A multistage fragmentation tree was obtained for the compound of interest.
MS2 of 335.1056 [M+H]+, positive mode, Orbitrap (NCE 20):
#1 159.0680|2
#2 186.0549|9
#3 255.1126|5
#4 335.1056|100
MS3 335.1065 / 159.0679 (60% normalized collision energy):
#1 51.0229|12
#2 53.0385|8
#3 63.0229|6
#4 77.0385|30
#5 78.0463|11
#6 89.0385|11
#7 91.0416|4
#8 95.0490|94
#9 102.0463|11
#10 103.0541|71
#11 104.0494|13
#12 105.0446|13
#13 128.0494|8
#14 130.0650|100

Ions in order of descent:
C16H19N2O4S+, minus C6H10NO3S gives C10H9NO+
1. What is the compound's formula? C16H18N2O4S
2. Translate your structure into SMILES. O=S(C)(=O)C1CCN(C(=O)c2ccc(-c3ccco3)nc2C)C1
